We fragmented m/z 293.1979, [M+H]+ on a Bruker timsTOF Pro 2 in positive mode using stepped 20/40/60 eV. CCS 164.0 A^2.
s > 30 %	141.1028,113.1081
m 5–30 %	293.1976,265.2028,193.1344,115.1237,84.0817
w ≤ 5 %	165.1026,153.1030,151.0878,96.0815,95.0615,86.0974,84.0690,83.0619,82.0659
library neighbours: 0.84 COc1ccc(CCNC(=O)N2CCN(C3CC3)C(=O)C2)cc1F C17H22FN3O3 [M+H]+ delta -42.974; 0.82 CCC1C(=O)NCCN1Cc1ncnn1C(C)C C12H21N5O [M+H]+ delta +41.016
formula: C15H24N4O2
precursor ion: C15H25N4O2+
smiles: CCC1C(=O)NCCN1CC1CCOC1c1ccnn1C
name: 3-ethyl-4-{[(2R,3S)-2-(1-methyl-1H-pyrazol-5-yl)oxolan-3-yl]methyl}piperazin-2-one
